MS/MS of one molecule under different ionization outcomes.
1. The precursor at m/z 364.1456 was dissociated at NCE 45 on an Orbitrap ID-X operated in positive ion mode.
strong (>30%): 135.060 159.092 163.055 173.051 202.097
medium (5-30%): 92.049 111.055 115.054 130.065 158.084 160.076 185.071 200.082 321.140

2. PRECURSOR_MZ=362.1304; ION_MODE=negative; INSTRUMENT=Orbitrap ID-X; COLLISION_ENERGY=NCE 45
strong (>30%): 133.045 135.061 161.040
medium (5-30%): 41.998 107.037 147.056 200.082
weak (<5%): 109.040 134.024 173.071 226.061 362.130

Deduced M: 363.1383 from 364.1456 as [M+H]+, 363.1377 from 362.1304 as [M-H]-.
- Empirical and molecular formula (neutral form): C21H18FN3O2
- Which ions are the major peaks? from the [M-H]- precursor, 200.082 C11H10N3O-, 135.061 C9H8F-, 133.045 C9H6F-, 107.037 C6H5NO-, 41.998 CNO-
- Structure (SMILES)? Cc1ccnc(Oc2ccc(NC(=O)C3CC3c3ccc(F)cc3)cc2)n1
